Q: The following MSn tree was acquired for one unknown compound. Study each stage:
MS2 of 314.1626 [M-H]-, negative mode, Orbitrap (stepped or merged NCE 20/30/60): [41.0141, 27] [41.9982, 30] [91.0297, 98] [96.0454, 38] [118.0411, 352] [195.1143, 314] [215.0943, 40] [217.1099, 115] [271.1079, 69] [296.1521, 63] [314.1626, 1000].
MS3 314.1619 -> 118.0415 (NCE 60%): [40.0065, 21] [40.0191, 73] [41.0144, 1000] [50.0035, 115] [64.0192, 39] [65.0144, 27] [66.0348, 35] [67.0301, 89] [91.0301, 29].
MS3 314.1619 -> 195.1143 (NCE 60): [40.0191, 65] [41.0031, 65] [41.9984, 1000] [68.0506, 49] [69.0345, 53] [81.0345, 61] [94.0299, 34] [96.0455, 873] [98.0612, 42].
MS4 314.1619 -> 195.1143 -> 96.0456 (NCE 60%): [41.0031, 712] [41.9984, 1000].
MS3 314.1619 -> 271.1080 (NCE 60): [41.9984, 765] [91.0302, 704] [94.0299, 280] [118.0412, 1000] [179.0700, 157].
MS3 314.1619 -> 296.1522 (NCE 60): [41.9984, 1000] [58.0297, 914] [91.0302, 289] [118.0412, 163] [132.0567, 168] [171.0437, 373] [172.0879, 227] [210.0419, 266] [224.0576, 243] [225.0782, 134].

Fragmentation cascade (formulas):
C16H20N5O2- -(C10H16N2O2)-> C6H4N3-
C16H20N5O2- -(C6H5N3)-> C10H15N2O2- -(C5H9NO)-> C5H6NO-
C16H20N5O2- -(C3H7)-> C13H13N5O2-
C16H20N5O2- -(H2O)-> C16H18N5O-
Q: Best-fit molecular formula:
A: C16H21N5O2
Q: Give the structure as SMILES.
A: CC(C)C(NC(=O)C1CCCC(=O)N1)c1nnc2ccccn12
